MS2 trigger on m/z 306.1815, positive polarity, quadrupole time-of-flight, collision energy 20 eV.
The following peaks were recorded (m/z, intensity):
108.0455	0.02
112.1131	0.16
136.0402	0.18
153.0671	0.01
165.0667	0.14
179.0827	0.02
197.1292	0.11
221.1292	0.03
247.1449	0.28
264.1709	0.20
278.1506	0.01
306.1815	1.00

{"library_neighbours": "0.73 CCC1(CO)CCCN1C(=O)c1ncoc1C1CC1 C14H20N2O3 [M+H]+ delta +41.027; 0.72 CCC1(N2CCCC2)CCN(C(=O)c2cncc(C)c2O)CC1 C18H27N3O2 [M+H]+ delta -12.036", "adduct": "[M+H]+", "formula": "C16H23N3O3", "fragments": "264.1709 C14H22N3O2+, 247.1449 C14H19N2O2+, 165.0667 C8H9N2O2+, 136.0402 C7H6NO2+, 112.1131 C7H14N+", "smiles": "CC(=O)NC(C)C1CCN(C(=O)c2ncoc2C2CC2)CC1"}
